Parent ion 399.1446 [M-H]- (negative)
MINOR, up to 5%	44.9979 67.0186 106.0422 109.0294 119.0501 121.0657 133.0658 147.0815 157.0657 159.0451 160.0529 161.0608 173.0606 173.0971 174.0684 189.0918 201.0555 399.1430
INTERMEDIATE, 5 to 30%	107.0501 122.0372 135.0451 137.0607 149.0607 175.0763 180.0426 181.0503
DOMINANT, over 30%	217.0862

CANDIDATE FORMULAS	C22H24O7 (-0.8 ppm), C18H20F4N4O2 (-0.9 ppm), C15H30ClN2O6P (-2.8 ppm), C11H17F5N10O (+2.9 ppm), C19H24N6S2 (+3.7 ppm); 68 CHNOPSFCl formulas within 5 ppm
FORMULA	C22H24O7
CLASS	Organoheterocyclic compounds / Azaphilones
SMILES	C1(C)(OC(=O)c2c(C)cc(O)cc2OC)C(=O)C2=C(C=C(C=CC)OC2)CC1O
NAME	Kasanosin C
INSTRUMENT	Orbitrap ID-X
COLLISION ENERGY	stepped or merged NCE 15/20/60
